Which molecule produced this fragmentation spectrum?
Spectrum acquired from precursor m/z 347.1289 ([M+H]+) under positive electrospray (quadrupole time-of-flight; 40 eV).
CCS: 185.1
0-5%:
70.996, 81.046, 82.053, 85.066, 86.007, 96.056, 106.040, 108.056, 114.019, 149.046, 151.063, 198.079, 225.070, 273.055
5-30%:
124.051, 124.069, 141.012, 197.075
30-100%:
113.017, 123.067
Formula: C15H18N6O2S. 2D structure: Cn1nccc1-c1noc(Cc2csc(NC(=O)C(C)(C)C)n2)n1. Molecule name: 2,2-dimethyl-N-(4-{[3-(1-methyl-1H-pyrazol-5-yl)-1,2,4-oxadiazol-5-yl]methyl}-1,3-thiazol-2-yl)propanamide.
